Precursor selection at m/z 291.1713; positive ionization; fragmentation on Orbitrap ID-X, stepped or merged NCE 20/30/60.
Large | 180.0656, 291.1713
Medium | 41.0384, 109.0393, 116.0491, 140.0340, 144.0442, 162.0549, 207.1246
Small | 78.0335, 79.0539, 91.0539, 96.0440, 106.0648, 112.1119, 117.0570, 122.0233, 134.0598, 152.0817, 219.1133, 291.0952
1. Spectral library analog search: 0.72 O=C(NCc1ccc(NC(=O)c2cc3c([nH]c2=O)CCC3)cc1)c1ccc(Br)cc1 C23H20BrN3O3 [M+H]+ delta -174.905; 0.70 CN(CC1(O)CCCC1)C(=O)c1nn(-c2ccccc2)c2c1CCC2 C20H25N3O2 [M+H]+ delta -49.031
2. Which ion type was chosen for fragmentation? [M+H]+
3. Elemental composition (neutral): C16H22N2O3
4. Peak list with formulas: 162.0549 C9H8NO2+, 144.0442 C9H6NO+, 134.0598 C8H8NO+, 122.0233 C6H4NO2+, 116.0491 C8H6N+, 109.0393 C5H5N2O+, 106.0648 C7H8N+, 41.0384 C3H5+
5. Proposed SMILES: CC1CN(C(=O)c2cccn(C3CC3)c2=O)C(C)C(C)O1
6. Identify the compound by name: 1-cyclopropyl-3-(2,3,6-trimethylmorpholine-4-carbonyl)-1,2-dihydropyridin-2-one
